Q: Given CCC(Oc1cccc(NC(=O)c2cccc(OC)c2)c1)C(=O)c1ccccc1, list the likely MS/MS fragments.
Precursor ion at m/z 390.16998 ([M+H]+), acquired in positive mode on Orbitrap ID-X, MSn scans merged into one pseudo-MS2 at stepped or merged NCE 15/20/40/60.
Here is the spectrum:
strong (>30%): 135.04372 [C8H7O2+] 372.15909 [C24H22NO3+]
medium (5-30%): 51.02289 [C4H3+] 63.02284 [C5H3+] 64.03065 [C5H4+] 77.03844 [C6H5+] 91.05384 [C7H7+] 92.02553 [C6H4O+] 95.04893 [C6H7O+] 105.03306 [C7H5O+] 107.04899 [C7H7O+] 125.05946
weak (<5%): 54.04633 [C4H6+] 79.05402 [C6H7+]
